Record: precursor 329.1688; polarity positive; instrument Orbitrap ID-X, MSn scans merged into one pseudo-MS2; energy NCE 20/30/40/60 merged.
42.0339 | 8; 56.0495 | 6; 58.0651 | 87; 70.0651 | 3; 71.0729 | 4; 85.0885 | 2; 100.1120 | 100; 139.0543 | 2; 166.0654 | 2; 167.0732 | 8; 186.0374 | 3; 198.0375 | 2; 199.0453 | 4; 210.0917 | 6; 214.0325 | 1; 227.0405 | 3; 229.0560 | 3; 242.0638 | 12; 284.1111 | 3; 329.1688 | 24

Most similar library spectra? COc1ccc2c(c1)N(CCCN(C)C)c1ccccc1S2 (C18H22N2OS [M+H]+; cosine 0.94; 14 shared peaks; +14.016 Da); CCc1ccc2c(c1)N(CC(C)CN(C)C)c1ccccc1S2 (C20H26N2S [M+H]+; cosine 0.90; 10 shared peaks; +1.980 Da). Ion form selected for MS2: [M+H]+. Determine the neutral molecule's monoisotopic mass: 328.1609. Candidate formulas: C15H27ClF2O3 (-0.5 ppm), C19H24N2OS (+1.8 ppm), C14H19F3N6 (-2.5 ppm), C10H25ClN6O4 (-3.2 ppm); 19 CHNOPSFCl formulas within 5 ppm. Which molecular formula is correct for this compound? C19H24N2OS. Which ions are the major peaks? 242.0638 C14H12NOS+; 100.1120 C6H14N+; 58.0651 C3H8N+. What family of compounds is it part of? Organoheterocyclic compounds > Benzothiazines > Phenothiazines. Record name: Levomepromazine. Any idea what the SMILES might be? COc1ccc2c(c1)N(CC(C)CN(C)C)c1ccccc1S2.
